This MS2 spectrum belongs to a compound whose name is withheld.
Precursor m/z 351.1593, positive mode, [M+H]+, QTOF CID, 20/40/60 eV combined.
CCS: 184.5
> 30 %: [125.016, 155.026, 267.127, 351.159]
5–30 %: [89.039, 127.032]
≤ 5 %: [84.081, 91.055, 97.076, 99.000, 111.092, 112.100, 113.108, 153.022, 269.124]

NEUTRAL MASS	350.1510
PRECURSOR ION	C17H24ClN4O2+
FRAGMENTS	267.127 C14H20ClN2O+; 155.026 C8H8ClO+; 127.032 C7H8Cl+; 125.016 C7H6Cl+; 89.039 C7H5+
FORMULA	C17H23ClN4O2
RDBE	8
SMILES	COc1ccc(Cl)cc1CN1CCN(C(C)c2nc(C)no2)CC1
